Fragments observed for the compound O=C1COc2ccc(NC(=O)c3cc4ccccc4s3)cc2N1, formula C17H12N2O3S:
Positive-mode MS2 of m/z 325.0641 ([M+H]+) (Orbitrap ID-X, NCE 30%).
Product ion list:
135.0260	694	C8H7S+
161.0054	999	C9H5OS+
163.0501	617	C8H7N2O2+
191.0452	249	C9H7N2O3+
325.0652	477	C17H13N2O3S+
